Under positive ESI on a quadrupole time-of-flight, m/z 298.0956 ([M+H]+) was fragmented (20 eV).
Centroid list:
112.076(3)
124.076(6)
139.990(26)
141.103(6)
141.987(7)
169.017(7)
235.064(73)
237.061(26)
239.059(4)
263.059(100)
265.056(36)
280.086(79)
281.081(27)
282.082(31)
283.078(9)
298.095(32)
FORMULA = C13H16ClN3O3
SMILES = NC(=O)CC1(O)CCCN(C(=O)c2cncc(Cl)c2)C1
